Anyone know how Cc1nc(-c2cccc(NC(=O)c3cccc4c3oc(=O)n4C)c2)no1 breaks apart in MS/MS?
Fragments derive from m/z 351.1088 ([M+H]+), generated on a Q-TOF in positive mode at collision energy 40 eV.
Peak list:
|mass|RelativeIntensity %|
|---:|---:|
|120.0446|9|
|148.0396|6|
|150.0556|3|
|176.0348|100|
|291.0868|3|
CCS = 184.9
